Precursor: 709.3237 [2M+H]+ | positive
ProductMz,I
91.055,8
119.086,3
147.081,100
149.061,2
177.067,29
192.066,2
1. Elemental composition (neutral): C20H22N2O4
2. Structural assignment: COC(=O)c1cccc(CNC(=O)NC2CC(C)Oc3ccccc32)c1
3. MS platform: Bruker timsTOF Pro 2
4. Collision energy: 60 eV
5. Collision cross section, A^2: 252.2
